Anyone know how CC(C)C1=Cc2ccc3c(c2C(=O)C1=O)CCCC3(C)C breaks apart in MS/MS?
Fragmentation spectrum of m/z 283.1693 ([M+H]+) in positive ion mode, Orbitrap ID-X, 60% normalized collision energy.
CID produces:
Masse 225.091 Int. 100; Masse 180.093 Int. 52; Masse 195.117 Int. 49; Masse 207.080 Int. 48;
Masse 208.088 Int. 48; Masse 179.085 Int. 38; Masse 153.069 Int. 35; Masse 165.070 Int. 35;
Masse 223.112 Int. 34; Masse 240.115 Int. 30; Masse 211.076 Int. 29; Masse 181.065 Int. 27
